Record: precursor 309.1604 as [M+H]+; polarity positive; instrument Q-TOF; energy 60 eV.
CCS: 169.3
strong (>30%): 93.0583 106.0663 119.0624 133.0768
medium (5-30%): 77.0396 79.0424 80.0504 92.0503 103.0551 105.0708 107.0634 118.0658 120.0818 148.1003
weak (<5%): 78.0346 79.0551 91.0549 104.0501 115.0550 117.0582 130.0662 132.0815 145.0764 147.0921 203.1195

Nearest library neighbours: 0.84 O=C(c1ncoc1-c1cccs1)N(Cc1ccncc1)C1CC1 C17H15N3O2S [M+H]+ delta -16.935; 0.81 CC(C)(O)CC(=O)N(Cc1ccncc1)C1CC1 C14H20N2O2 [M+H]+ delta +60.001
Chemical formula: C19H20N2O2
What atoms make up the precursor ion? C19H21N2O2+
In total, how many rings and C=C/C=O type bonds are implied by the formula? 11
Resolved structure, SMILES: O=C(C1CCc2ccccc2O1)N(Cc1ccncc1)C1CC1
